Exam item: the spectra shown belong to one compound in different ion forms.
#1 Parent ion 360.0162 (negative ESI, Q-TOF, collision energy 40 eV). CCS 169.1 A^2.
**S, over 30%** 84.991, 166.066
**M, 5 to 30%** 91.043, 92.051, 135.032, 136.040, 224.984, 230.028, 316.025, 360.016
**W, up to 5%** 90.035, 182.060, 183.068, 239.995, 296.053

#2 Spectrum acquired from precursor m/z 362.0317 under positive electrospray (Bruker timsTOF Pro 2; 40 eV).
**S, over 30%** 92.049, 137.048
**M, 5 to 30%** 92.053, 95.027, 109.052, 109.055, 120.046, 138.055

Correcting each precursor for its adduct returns 361.0235 from 360.0162 as [M-H]-; 361.0244 from 362.0317 as [M+H]+.
Top-ranked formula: C14H10F3NO5S
MS2 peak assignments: from the [M-H]- precursor, 224.984 C7H4F3O3S-, 136.040 C7H6NO2-, 92.051 C6H6N-, 91.043 C6H5N-, 84.991 CF3O-
Best-matching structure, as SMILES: O=C(O)c1cccc(NS(=O)(=O)c2ccccc2OC(F)(F)F)c1
Name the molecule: 3-[2-(trifluoromethoxy)benzenesulfonamido]benzoic acid
